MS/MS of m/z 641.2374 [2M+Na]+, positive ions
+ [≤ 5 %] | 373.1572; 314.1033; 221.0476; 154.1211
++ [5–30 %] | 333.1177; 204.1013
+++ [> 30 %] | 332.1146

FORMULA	C15H20ClN3O2
GROUPS	amide; pyridine; piperidine; aryl chloride
SMILES	CCCC(=O)N1CCCCC1C(=O)Nc1ncccc1Cl
INSTRUMENT	Bruker timsTOF Pro 2
COLLISION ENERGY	20/40/60 eV combined
CCS	241.5
